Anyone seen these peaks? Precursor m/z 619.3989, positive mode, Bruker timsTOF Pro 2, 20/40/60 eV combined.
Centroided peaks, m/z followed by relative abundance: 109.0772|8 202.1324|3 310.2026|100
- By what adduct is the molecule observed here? [2M+H]+
- What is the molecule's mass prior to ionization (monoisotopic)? 309.1953
- Formula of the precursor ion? C36H47N10+
- MS2 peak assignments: 310.2026 C18H24N5+; 202.1324 C12H16N3+; 109.0772 C6H9N2+
- Looking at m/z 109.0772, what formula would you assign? C6H9N2+
- Elemental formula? C18H23N5
- Contained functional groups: aniline nitrogen, benzene ring, pyrazole
- Structural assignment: Cc1ccc(C)c(-n2ncc(NC(C)c3cnn(C)c3)c2C)c1
